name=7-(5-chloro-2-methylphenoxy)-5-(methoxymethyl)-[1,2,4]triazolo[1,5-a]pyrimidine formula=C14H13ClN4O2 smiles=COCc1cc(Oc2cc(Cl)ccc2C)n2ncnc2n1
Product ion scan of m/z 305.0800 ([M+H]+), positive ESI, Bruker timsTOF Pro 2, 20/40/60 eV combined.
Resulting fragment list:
> {"mz": 305.0808, "i": 100} C14H14ClN4O2+
> {"mz": 125.0157, "i": 20} C7H6Cl+
> {"mz": 89.0388, "i": 17} C7H5+
> {"mz": 181.0728, "i": 9} C7H9N4O2+
> {"mz": 99.0000, "i": 8} C5H4Cl+
> {"mz": 121.0512, "i": 7} C5H5N4+
> {"mz": 149.0464, "i": 6} C6H5N4O+
> {"mz": 274.0623, "i": 5} C13H11ClN4O+
> {"mz": 122.0355, "i": 4}
> {"mz": 109.0515, "i": 3} C4H5N4+
> {"mz": 117.0575, "i": 2}
> {"mz": 164.0703, "i": 2}
CCS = 168.7
